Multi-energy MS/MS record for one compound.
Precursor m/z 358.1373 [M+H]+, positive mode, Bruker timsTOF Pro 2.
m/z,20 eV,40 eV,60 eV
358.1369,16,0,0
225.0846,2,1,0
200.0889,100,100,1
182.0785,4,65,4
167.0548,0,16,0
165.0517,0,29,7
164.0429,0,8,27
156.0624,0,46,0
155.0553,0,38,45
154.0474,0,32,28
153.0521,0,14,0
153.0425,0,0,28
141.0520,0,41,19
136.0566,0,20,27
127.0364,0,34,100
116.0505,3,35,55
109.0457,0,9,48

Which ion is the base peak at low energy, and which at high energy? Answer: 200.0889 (C10H12F2NO+) and 127.0364 (C7H5F2+), respectively.
Formula: C19H17F2N3O2
Smiles: N#Cc1ccc(CNC(=O)N2CCOC(c3ccc(F)c(F)c3)C2)cc1
Name: N-[(4-cyanophenyl)methyl]-2-(3,4-difluorophenyl)morpholine-4-carboxamide
